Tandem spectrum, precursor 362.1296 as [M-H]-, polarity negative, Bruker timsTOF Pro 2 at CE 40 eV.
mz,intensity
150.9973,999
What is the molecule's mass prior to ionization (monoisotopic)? 363.1365. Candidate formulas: C16H21N5O3S (+1.0 ppm), C13H25ClF3N3OS (+2.7 ppm), C11H21F4N5O2S (+4.6 ppm), C16H26FNO3S2 (+8.4 ppm), C12H25Cl2F2N5O (-9.8 ppm); 83 CHNOPSFCl formulas within 10 ppm. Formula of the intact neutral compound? C16H21N5O3S. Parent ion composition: C16H20N5O3S-. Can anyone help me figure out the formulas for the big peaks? 150.9973 C6H3N2OS-. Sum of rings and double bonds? 9. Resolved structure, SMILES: Cn1cc(C2CN(C(=O)Nc3nc4c(s3)COCC4)CC2CO)cn1.
